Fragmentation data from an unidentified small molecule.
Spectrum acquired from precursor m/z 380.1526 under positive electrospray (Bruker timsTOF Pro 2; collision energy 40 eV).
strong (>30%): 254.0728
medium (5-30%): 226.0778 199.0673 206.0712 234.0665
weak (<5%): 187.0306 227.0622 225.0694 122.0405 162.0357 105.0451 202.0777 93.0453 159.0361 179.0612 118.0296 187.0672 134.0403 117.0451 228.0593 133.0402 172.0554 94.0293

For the [M+H]+ case the neutral comes to 380.1526 - 1.0073 = 379.1453 Da.
The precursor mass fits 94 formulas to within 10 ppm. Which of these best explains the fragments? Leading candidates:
C21H22N3O2P +0.9 ppm, 97%
C12H20ClF2N9O +1.5 ppm, 96%
C12H25N7O3S2 -1.9 ppm, 95%
C11H20F2N9O2P +2.0 ppm, 96%
C20H18FN5O2 +2.3 ppm, 100%
Chosen: C20H18FN5O2. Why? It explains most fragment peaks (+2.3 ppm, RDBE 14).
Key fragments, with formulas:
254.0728 C14H9FN3O+, loss of C6H10N2O
234.0665 C14H8N3O+, loss of C6H11FN2O
226.0778 C13H9FN3+, loss of C7H10N2O2
206.0712 C13H8N3+, loss of C7H11FN2O2
187.0306 C10H4FN2O+, loss of C10H15N3O
Fragmentation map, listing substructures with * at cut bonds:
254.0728 *C(=O)c1cnn(-c2ccccc2F)c1-n1cccc1
234.0665 *C(=O)c1cnn(-c2ccccc2*)c1-n1cccc1
226.0778 *c1cnn(-c2ccccc2F)c1-n1cccc1
206.0712 *c1ccccc1-n1ncc(*)c1-n1cccc1
Compound: Cc1cc(CN(C)C(=O)c2cnn(-c3ccccc3F)c2-n2cccc2)no1; Formula: C20H18FN5O2
